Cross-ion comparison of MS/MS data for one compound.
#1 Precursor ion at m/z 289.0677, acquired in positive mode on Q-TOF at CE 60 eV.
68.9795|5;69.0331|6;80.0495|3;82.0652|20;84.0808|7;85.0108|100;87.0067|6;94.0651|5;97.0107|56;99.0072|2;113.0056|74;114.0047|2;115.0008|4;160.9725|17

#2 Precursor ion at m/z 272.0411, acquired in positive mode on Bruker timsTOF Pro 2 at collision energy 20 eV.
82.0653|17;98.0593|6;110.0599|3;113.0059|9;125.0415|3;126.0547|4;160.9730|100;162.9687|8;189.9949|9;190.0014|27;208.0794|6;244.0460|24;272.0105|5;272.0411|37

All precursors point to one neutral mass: 288.0604 from 289.0677 as [M+H]+, 288.0604 from 272.0411 as [M+H-NH3]+.
Formula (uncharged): C11H16N2O3S2. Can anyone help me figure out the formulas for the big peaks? from the [M+H-NH3]+ precursor, 244.0460 C10H14NO2S2+, 190.0014 C6H8NO2S2+, 160.9730 C5H5O2S2+, 98.0593 C5H8NO+, 82.0653 C5H8N+. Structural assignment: Cc1ccc(S(=O)(=O)N2CCC(C(N)=O)CC2)s1.
